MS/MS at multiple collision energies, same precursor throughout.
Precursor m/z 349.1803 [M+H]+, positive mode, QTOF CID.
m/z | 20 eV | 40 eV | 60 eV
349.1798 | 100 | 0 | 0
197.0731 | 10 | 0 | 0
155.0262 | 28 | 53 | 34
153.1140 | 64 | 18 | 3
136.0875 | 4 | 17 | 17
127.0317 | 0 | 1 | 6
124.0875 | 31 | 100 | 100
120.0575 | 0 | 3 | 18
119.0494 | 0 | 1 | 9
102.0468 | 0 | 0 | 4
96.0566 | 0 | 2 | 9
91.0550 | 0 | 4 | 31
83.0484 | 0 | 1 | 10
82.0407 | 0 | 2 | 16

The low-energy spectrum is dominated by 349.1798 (C18H26ClN4O+), the high-energy spectrum by 124.0875 (C6H10N3+).
1. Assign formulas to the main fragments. 155.0262 C8H8ClO+, 153.1140 C7H13N4+, 136.0875 C7H10N3+, 124.0875 C6H10N3+, 91.0550 C7H7+, 82.0407 C3H4N3+
2. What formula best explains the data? C18H25ClN4O
3. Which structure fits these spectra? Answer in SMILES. CC(C)Oc1ccc(C(C)NCc2nnc3n2CCCC3)cc1Cl
